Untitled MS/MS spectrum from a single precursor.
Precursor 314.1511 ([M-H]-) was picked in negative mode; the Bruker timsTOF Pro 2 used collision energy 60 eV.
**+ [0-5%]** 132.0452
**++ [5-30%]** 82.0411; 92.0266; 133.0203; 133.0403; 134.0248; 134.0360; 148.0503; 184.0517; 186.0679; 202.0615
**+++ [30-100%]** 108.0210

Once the [M-H]- adduct is accounted for, M = 314.1511 + 1.0073 = 315.1584 Da.
34 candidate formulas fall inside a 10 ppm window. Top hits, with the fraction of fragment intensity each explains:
C17H21N3O3 +0.3 ppm, 94%
C10H21N9OS -1.9 ppm, 88%
C13H17N9O +8.8 ppm, 94%
The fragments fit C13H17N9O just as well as C17H21N3O3, but the true formula is C17H21N3O3 (+0.3 ppm, RDBE 9).
Here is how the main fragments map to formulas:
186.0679 C10H8N3O-, loss of C7H12O2
148.0503 C7H6N3O-, loss of C10H14O2
134.0360 C6H4N3O-, loss of C11H16O2
133.0403 C7H5N2O-, loss of C10H15NO2
108.0210 C4H2N3O-, loss of C13H18O2
92.0266 C4H2N3-, loss of C13H18O3
82.0411 C3H4N3-, loss of C14H16O3
The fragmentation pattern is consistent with COc1cccc(Cn2nccc2NC(=O)C2CCC2)c1OC, formula C17H21N3O3.
